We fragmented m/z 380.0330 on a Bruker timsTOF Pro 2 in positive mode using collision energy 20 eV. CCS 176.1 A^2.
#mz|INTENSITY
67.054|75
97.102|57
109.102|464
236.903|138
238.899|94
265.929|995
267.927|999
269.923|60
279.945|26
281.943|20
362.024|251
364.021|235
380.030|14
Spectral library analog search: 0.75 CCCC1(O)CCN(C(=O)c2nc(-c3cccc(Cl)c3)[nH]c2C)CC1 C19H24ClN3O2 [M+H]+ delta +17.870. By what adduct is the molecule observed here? [M+H]+. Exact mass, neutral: 379.0253. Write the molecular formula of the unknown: C14H19BrFNO3S. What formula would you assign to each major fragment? 362.024 C14H18BrFNO2S+, 265.929 C7H6BrFNO2S+, 109.102 C8H13+. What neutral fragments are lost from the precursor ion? H2O (water) to 362.024. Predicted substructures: alcohol, sulfonamide, benzene ring, aryl fluoride, aryl bromide. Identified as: 5-bromo-2-fluoro-N-{[1-(hydroxymethyl)cyclohexyl]methyl}benzene-1-sulfonamide. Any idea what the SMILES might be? C(O)C1(CNS(=O)(=O)c2cc(Br)ccc2F)CCCCC1.
